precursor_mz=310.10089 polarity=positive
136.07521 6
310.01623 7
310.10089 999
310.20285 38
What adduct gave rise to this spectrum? [M+H]+
What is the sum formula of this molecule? C17H15N3OS
Can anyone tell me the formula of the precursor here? C17H16N3OS+
Which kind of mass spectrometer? Orbitrap ID-X
CE: NCE 20%
